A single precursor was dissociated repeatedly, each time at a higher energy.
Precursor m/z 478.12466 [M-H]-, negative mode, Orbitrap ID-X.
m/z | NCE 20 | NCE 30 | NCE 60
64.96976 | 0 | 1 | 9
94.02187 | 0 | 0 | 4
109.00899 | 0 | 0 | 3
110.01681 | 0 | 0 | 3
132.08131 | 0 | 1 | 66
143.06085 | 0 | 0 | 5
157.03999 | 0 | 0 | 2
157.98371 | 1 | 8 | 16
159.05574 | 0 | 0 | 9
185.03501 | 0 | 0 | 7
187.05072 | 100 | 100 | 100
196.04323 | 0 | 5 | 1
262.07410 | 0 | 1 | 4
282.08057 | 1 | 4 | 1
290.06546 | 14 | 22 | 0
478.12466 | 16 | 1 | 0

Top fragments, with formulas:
290.06546 C15H13FNO2S-; 187.05072 C10H7N2O2-; 132.08131 C9H10N-
Provide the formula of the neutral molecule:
C25H22FN3O4S
Identify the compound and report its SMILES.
CC1Cc2ccccc2N1S(=O)(=O)c1ccc(F)c(C(=O)Nc2ccc3c(c2)CCC(=O)N3)c1
